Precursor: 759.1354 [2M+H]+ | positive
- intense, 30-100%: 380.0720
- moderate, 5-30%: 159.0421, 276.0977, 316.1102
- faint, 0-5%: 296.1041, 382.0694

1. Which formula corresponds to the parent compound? C14H16F3N3O2S2
2. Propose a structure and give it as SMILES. CC(C)(C)c1nnc(NS(=O)(=O)Cc2ccccc2C(F)(F)F)s1
3. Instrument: Bruker timsTOF Pro 2
4. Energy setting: 20/40/60 eV combined
5. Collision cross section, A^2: 245.5
